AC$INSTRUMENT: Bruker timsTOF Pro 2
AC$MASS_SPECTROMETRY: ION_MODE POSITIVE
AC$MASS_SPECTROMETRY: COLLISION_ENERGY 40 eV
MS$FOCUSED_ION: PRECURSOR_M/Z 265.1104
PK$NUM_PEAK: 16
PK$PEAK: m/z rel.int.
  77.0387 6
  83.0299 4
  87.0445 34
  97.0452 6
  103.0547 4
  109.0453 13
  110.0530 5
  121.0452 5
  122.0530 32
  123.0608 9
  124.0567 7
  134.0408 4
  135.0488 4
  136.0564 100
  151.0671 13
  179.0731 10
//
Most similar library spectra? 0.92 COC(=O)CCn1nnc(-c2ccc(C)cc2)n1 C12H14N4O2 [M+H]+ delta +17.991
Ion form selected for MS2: [M+H]+
Which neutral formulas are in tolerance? C13H17N2O2P (+1.4 ppm), C12H13FN4O2 (+3.3 ppm), C12H21FOS2 (+5.1 ppm), C7H14ClFN8 (+6.5 ppm); 20 CHNOPSFCl formulas within 10 ppm
MolecularFormula: C12H13FN4O2
Determine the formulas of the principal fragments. 179.0731 C8H8FN4+; 109.0453 C7H6F+; 87.0445 C4H7O2+
Which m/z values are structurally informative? 109.0453 = fluorobenzyl, 77.0387 = phenyl
Best-matching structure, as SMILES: COC(=O)CCn1nnc(-c2ccc(F)c(C)c2)n1
